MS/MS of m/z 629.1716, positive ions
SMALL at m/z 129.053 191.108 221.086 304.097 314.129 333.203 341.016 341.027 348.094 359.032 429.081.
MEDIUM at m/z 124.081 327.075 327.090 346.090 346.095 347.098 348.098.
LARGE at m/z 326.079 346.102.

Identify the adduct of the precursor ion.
[2M+Na]+
State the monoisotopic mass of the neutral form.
303.0907
Give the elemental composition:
C16H14FNO4
Structure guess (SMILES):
O=C(O)c1coc(C(=O)NCC2(c3ccccc3F)CC2)c1
Instrument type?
Bruker timsTOF Pro 2
Collision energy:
40 eV
Collision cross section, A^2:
237.6
